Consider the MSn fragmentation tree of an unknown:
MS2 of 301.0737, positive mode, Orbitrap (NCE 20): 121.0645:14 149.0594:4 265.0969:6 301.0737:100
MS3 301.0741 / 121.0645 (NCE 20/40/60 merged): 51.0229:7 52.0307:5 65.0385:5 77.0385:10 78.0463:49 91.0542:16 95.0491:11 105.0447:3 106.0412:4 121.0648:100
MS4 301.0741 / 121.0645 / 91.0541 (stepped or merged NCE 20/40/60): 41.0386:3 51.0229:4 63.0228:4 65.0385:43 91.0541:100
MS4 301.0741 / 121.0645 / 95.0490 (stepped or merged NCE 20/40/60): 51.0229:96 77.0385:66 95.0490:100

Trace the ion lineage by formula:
C16H14ClN2O2+, minus C8H5ClN2O gives C8H9O+, minus CH2O gives C7H7+
C16H14ClN2O2+, minus C8H5ClN2O gives C8H9O+, minus C2H2 gives C6H7O+
What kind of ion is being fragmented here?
[M+H]+
Anyone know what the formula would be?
C16H13ClN2O2
Give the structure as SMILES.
COc1ccc(C(=O)Cn2c(Cl)nc3ccccc32)cc1
